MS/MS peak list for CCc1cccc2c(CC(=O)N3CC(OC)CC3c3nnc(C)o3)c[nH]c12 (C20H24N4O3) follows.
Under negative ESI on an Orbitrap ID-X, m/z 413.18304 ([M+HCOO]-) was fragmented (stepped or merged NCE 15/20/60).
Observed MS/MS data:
(367.17722, 100%)
(44.99768, 22%)
(41.99806, 12%)
(183.06813, 5%)
(91.02957, 4%)
(158.09683, 3%)
(174.09174, 3%)
(66.03438, 2%)
